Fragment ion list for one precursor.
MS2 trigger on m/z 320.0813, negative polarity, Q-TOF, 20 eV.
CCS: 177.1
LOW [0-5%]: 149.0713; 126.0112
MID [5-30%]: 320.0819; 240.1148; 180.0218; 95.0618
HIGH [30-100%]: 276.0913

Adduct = [M-H]-
Neutral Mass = 321.0880
Precursor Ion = C15H15ClN3O3-
Fragments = 276.0913 C14H15ClN3O-, 240.1148 C14H14N3O-, 95.0618 C5H7N2-
Neutral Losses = CO2 (carbon dioxide) to 276.0913
Formula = C15H16ClN3O3
Rdbe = 9
Groups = carboxylic acid, amide, benzene ring, pyrazole, aryl chloride
Smiles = Cc1cc(C)n(CCC(=O)Nc2cc(Cl)cc(C(=O)O)c2)n1
